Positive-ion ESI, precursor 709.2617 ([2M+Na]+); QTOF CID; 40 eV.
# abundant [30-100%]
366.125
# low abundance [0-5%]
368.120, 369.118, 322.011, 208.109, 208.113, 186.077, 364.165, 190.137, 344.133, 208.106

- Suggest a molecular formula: C18H21N3O2S
- Resolved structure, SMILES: CNC(=O)c1ccc(CNC(=O)NC2CCCc3sccc32)cc1
